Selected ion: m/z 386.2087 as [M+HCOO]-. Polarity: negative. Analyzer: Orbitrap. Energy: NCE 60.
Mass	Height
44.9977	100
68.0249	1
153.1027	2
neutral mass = 341.2103
formula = C20H27N3O2
smiles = CC1(CNC(=O)N2CC(=O)NC3CCCCC32)Cc2ccccc2C1
